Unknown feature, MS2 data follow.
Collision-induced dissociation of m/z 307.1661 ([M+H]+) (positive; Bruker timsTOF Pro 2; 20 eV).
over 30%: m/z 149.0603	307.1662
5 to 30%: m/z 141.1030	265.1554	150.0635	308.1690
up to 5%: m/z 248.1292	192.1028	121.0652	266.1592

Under [M+H]+, neutral M equals 307.1661 - 1.0073 = 306.1588 Da.
Filtering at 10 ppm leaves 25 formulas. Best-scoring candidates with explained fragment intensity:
C16H22N2O4 +2.8 ppm, 96%
C14H24F2N2OS +3.5 ppm, 24%
C10H23N6O3P +6.2 ppm, 26%
C9H19FN8O3 +7.9 ppm, 26%
Record: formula C16H22N2O4; mass accuracy +2.8 ppm; RDBE 7; chosen by fragment support.
Interpretation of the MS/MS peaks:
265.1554 C14H21N2O3+, loss of ketene (C2H2O)
248.1292 C14H18NO3+, loss of C2H5NO
149.0603 C9H9O2+, loss of C7H14N2O2
141.1030 C7H13N2O+, loss of C9H10O3
Fragment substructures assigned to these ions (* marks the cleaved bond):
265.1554 *NCC1CN(C(=O)c2cccc(OCC)c2)CCO1
248.1292 *CC1CN(C(=O)c2cccc(OCC)c2)CCO1
149.0603 *C(=O)c1cccc(OCC)c1
Everything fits CCOc1cccc(C(=O)N2CCOC(CNC(C)=O)C2)c1, a C16H22N2O4 molecule.
